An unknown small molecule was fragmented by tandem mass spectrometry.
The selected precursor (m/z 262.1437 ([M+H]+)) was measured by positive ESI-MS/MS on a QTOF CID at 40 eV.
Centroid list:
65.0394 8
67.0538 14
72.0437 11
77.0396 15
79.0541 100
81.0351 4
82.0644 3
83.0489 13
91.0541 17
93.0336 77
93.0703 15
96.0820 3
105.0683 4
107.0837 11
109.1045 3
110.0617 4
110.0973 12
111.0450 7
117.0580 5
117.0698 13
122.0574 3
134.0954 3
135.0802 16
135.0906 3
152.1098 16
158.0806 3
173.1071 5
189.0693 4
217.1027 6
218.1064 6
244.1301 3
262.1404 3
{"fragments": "93.0336 C6H5O+, 91.0541 C7H7+, 79.0541 C6H7+", "formula": "C15H19NO3", "rdbe": "7", "groups": "carboxylic acid; amide", "name": "(1RS,3SR,4SR)-3-[(1R,2S,3R,4R,5S)-tricyclo[3.2.1.0,2,4]octane-3-amido]bicyclo[2.1.0]pentane-1-carboxylic acid", "smiles": "O=C(NC1CC2(C(=O)O)CC12)C1C2C3CCC(C3)C12"}
